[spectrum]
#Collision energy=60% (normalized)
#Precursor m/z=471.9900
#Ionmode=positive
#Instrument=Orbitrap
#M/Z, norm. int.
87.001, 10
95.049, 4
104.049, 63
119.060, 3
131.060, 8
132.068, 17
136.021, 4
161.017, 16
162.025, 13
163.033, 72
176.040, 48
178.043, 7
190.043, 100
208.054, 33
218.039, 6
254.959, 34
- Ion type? [M+H]+
- What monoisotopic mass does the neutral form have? 470.9823
- Molecular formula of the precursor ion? C19H15BrN5OS2+
- Identify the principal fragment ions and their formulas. 254.959 C9H8BrN2S+, 218.039 C10H8N3OS+, 190.043 C9H8N3S+, 178.043 C8H8N3S+, 176.040 C9H8N2S+, 161.017 C8H5N2S+
- Fragment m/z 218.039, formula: C10H8N3OS+
- The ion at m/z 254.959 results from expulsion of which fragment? C10H7N3OS
- Proposed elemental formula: C19H14BrN5OS2
- Degrees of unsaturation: 15
- Notes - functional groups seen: amide; thioether; benzene ring; thiazole; aryl bromide
- Give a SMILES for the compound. O=C(CSc1ncn(-c2ccccc2)n1)Nc1nc(-c2ccc(Br)cc2)cs1
- Identify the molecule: N-[4-(4-bromophenyl)-1,3-thiazol-2-yl]-2-[(1-phenyl-1H-1,2,4-triazol-3-yl)sulfanyl]acetamide
